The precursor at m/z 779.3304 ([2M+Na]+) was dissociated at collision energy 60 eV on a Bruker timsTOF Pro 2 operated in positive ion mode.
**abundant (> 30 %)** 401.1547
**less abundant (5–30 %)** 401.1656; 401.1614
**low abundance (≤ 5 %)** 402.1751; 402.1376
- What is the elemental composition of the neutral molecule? C21H22N4O3
- Best-matching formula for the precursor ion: C42H44N8NaO6+
